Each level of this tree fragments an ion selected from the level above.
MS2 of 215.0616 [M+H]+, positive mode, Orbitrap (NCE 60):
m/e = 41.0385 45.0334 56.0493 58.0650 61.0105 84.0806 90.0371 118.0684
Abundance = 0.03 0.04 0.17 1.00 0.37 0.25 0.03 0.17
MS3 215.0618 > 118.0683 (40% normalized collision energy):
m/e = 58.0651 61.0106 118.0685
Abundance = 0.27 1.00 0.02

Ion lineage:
C5H16N2O3PS+ -(H4NO3P)-> C5H12NS+
Q: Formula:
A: C5H15N2O3PS
Q: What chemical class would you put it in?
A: Organophosphorus compounds / Organothiophosphorus compounds
Q: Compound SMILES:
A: NCCCNCCSP(=O)(O)O
Q: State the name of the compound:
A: amifostine
